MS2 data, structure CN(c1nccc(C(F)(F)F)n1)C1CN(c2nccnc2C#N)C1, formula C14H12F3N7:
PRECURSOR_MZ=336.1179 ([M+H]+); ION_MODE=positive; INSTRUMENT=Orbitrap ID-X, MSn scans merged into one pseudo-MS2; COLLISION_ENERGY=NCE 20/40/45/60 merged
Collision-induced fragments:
159.0664 : 1.000 <C8H7N4+> | 336.1175 : 0.805 <C14H13F3N7+> | 190.0586 : 0.247 <C7H7F3N3+> | 202.0587 : 0.202 <C8H7F3N3+> | 216.0744 : 0.178 <C9H9F3N3+> | 105.0446 : 0.144 <C6H5N2+> | 52.0181 : 0.130 <C3H2N+> | 132.0555 : 0.123 <C7H6N3+>
